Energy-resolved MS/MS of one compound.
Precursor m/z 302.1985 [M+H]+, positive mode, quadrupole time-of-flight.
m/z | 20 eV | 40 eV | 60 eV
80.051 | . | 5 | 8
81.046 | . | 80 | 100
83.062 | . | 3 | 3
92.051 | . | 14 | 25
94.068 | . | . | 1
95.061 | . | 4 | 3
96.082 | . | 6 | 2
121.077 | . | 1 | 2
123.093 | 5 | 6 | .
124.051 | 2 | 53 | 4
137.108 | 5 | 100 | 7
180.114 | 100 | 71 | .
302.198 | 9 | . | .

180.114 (C9H14N3O+) dominates at low energy and 81.046 (C4H5N2+) at high energy.
Fragments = 180.114 C9H14N3O+, 137.108 C8H13N2+, 124.051 C5H6N3O+, 92.051 C6H6N+, 81.046 C4H5N2+
Formula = C16H23N5O
Name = 1-methyl-3-{[1-(2-methylpropyl)-1H-imidazol-2-yl]methyl}-1-[(pyridin-4-yl)methyl]urea
Smiles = CC(C)Cn1ccnc1CNC(=O)N(C)Cc1ccncc1
